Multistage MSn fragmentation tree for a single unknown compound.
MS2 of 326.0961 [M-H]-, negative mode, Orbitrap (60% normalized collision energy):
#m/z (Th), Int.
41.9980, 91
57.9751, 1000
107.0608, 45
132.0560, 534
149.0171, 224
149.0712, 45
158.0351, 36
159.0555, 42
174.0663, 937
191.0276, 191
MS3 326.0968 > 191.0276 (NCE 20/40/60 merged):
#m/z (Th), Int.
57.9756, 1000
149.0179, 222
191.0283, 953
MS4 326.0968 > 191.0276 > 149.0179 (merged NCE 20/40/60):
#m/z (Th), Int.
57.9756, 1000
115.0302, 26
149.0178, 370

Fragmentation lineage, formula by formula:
C17H16N3O2S- -(C8H9NO)-> C9H7N2OS- -(C2H2O)-> C7H5N2S-
Formula	C17H17N3O2S
Name	N-[3-({[(phenylacetyl)amino]carbothioyl}amino)phenyl]acetamide
Smiles	CC(=O)Nc1cccc(NC(=S)NC(=O)Cc2ccccc2)c1
